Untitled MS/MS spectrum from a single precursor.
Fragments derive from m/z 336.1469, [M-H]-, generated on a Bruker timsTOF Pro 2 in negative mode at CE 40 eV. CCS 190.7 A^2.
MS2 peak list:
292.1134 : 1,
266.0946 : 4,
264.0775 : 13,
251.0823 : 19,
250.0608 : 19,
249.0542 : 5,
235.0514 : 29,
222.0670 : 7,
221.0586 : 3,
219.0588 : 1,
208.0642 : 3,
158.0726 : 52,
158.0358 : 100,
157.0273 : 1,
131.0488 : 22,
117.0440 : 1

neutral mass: 337.1539
precursor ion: C18H18N5O2-
formula: C18H19N5O2
groups: amide, methoxy, benzene ring
smiles: COc1ccc(C(=O)Nc2ccccc2-c2nnnn2C(C)C)cc1
name: 4-methoxy-N-{2-[1-(propan-2-yl)-1H-1,2,3,4-tetrazol-5-yl]phenyl}benzamide
